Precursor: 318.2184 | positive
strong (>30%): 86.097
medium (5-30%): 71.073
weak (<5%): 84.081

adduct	[M+H]+
candidate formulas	C15H28FN3O3 (-1.1 ppm), C18H27N3O2 (+2.5 ppm), C17H32ClNO2 (-3.3 ppm), C15H31N3O2S (-8.1 ppm); 12 CHNOPSFCl formulas within 10 ppm
formula	C18H27N3O2
precursor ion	C18H28N3O2+
rdbe	7
smiles	CCC(C(=O)NCC1CC(=O)N(C)C1c1ccccc1)N(C)C
instrument	Bruker timsTOF Pro 2
collision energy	40 eV
ccs	174.0
